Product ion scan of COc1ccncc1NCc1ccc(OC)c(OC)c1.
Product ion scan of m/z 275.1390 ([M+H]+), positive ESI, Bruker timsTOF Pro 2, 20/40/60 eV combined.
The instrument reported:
77.039:5 79.042:6 90.047:5 91.054:6 95.061:5 105.034:5 107.049:30 123.056:5 124.063:6 135.045:8 151.076:75 275.140:100
